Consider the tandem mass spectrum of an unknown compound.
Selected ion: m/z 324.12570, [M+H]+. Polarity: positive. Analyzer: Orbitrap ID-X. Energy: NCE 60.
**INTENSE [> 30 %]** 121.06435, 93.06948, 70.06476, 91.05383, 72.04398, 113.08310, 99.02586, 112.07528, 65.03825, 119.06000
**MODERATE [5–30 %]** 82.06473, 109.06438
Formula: C16H21NO4S
Smiles: COC(=O)CSC1CCN(C(=O)COc2ccc(C)cc2)C1
